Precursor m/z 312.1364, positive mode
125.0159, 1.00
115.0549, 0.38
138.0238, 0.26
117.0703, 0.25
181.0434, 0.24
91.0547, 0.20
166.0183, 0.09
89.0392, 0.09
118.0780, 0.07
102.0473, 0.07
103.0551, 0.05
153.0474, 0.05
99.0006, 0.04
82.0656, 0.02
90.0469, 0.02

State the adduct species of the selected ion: [M+H]+. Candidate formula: C16H22ClNO3. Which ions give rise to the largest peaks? 181.0434 C10H10ClO+; 138.0238 C8H7Cl+; 125.0159 C7H6Cl+; 117.0703 C9H9+; 115.0549 C9H7+. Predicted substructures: amide; alcohol; methoxy; benzene ring; pyrrolidine; aryl chloride. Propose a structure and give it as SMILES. COC1CC(CO)N(C(=O)c2ccc(C(C)C)c(Cl)c2)C1. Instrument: Bruker timsTOF Pro 2. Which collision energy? 60 eV. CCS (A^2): 176.7.
